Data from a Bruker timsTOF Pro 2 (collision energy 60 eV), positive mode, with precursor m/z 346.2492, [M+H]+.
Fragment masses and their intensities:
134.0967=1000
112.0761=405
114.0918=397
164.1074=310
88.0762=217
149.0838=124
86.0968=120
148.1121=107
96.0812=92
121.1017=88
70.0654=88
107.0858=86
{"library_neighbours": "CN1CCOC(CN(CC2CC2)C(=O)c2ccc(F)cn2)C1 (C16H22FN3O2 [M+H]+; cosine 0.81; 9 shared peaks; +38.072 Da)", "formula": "C20H31N3O2", "fragments": "164.1074 C10H14NO+; 149.0838 C9H11NO+; 148.1121 C10H14N+; 134.0967 C9H12N+; 114.0918 C6H12NO+; 112.0761 C6H10NO+; 88.0762 C4H10NO+; 86.0968 C5H12N+", "smiles": "CN1CCOC(CN(CC2CC2)C(=O)c2ccc(C(C)(C)C)cn2)C1"}
